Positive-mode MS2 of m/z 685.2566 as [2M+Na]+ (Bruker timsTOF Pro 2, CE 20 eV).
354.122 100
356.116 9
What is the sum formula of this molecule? C17H18FN3O3
